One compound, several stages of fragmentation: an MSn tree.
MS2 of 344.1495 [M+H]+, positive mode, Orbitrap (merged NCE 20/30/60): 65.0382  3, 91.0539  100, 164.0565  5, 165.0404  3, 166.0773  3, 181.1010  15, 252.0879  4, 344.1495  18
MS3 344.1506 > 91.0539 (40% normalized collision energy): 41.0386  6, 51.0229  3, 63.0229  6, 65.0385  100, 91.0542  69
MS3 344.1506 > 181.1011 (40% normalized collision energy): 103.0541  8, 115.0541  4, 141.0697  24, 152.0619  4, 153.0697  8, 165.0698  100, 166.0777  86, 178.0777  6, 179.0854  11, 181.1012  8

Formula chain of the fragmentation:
C20H18N5O+ -(C13H11N5O)-> C7H7+
C20H18N5O+ -(C6H5N5O)-> C14H13+
Neutral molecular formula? C20H17N5O
Top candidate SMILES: C(=O)(c1nc2ncccn2n1)N(Cc1ccccc1)Cc1ccccc1
